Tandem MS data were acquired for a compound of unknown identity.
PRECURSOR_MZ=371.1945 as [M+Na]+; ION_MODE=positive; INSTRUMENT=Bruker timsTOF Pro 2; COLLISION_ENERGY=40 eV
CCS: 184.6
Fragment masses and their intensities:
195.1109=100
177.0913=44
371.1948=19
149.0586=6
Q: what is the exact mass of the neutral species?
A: 348.2049
Q: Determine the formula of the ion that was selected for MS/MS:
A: C19H28N2NaO4+
Q: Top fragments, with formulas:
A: 195.1109 C8H16N2NaO2+, 177.0913 C11H13O2+, 149.0586 C9H9O2+
Q: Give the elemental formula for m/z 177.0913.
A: C11H13O2+
Q: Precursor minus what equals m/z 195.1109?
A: C11H12O2
Q: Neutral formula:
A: C19H28N2O4
Q: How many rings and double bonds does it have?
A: 7
Q: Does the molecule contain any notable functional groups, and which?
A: amide; benzene ring
Q: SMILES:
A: N(CCC(=O)NC(C)(C)c1ccc2c(c1)OCCO2)C(=O)C(C)(C)C
Q: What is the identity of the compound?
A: N-(2-{[2-(2,3-dihydro-1,4-benzodioxin-6-yl)propan-2-yl]carbamoyl}ethyl)-2,2-dimethylpropanamide
